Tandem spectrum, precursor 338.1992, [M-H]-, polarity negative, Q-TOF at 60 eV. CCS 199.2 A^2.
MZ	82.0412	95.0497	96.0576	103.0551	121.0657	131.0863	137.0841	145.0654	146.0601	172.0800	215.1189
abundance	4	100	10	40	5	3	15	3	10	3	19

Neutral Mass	339.2059
Formula	C19H25N5O
Smiles	Cc1nc(CN2CCN(C(=O)c3ccc(C4CCC4)cc3)CC2)n[nH]1
